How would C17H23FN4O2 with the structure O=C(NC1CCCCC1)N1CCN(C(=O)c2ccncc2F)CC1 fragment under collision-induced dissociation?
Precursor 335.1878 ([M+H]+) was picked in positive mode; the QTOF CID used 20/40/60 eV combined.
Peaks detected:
Abundant [over 30%]:
124.0198	210.1044	335.1883
Less abundant [5 to 30%]:
96.0250	98.0406	167.0623	193.0786	236.0837
Low abundance [up to 5%]:
85.0772
Ion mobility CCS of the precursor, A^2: 185.4
